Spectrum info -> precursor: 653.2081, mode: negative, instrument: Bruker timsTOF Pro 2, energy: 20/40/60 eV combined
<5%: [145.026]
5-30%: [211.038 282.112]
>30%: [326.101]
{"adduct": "[2M-H]-", "neutral_mass": "327.1082", "formula": "C16H16F3NO3", "fragments": "326.101 C16H15F3NO3-; 211.038 C11H6F3O-", "smiles": "O=C(O)C1CCCN1C(=O)C1CC1c1ccccc1C(F)(F)F"}
